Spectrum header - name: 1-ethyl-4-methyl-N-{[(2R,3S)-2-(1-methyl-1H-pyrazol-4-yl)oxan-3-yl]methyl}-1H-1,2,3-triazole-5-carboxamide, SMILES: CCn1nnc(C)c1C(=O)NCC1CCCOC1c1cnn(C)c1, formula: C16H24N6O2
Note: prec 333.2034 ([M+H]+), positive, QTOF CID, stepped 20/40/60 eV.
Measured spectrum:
S (30-100%): 333.204 [C16H25N6O2+] 179.119 [C10H15N2O+] 167.119 [C9H15N2O+] 167.094 [C7H11N4O+] 135.092 [C8H11N2+]. M (5-30%): 161.108 [C10H13N2+] 138.067 [C6H8N3O+] 121.077 [C7H9N2+] 110.036 [C4H4N3O+] 108.082 97.066 [C6H9O+] 95.061 [C5H7N2+] 94.066 [C6H8N+]. W (0-5%): 251.151 [C12H19N4O2+] 155.093 [C6H11N4O+] 120.069 [C7H8N2+] 109.078 [C6H9N2+].
Ion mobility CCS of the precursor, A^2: 179.0
